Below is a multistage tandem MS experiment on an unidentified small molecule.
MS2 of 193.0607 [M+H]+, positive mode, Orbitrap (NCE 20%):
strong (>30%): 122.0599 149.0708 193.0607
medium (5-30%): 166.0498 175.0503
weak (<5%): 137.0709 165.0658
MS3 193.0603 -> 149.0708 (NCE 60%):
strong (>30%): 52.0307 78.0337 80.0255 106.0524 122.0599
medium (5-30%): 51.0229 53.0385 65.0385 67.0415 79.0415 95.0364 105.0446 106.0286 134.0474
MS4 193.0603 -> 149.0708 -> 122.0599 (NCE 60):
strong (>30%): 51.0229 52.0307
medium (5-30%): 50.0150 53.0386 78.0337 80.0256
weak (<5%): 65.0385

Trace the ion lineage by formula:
C9H9N2O3+ -(CO2)-> C8H9N2O+ -(CHN)-> C7H8NO+
Determine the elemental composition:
C9H8N2O3
Proposed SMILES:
COc1ccc2c(C(=O)O)cnn2c1
